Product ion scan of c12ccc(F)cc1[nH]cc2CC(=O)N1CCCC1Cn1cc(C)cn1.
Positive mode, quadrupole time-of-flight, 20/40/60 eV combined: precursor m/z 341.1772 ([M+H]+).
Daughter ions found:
major (> 30 %): 84.081 [C5H10N+] 148.056 [C9H7FN+] 259.125 [C15H16FN2O+] 341.178 [C19H22FN4O+]. moderate (5–30 %): 112.076 [C6H10NO+] 166.135 176.051 [C10H7FNO+]. minor (≤ 5 %): 101.039 [C8H5+] 128.050 [C9H6N+] 229.114 [C14H14FN2+].
